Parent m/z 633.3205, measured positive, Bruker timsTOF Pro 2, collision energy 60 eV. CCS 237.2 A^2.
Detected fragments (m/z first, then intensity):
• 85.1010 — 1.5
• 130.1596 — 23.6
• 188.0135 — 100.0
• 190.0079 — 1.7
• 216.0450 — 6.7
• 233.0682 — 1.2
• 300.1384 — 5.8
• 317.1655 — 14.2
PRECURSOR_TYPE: [2M+H]+. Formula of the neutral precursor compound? C13H24N4O3S. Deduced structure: CCC(CC)CN(CC)C(=O)c1cnn(C)c1S(N)(=O)=O.
